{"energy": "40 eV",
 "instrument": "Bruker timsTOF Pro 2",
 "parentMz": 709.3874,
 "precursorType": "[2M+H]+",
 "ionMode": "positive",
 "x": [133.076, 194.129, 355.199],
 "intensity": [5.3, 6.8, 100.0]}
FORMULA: C17H22N8O
PRECURSOR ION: C34H45N16O2+
FRAGMENTS: 355.199 C17H23N8O+; 194.129 C10H16N3O+; 133.076 C8H9N2+
SMILES: Cc1nnc2ccc(NCC3CCC(=O)N(C)C3c3cnn(C)c3)nn12
